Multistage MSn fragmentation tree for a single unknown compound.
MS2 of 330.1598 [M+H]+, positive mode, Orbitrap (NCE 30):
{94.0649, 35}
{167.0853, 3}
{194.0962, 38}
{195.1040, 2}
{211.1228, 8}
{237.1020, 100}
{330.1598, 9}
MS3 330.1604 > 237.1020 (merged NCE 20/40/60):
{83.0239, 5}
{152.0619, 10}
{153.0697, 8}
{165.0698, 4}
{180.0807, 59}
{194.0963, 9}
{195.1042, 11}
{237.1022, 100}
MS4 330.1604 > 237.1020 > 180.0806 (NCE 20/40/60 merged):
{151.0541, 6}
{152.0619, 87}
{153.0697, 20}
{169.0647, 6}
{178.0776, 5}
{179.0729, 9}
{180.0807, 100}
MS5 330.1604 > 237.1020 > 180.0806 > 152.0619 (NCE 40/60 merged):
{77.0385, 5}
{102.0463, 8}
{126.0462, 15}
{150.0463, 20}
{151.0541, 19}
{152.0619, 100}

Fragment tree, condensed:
C21H20N3O+ -(C6H7N)-> C15H13N2O+ -(C2H3NO)-> C13H10N+ -(CH2N)-> C12H8+
Question: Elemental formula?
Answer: C21H19N3O
Question: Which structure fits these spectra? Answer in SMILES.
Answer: CC(=NNC(=O)Nc1ccccc1)c1ccc(-c2ccccc2)cc1
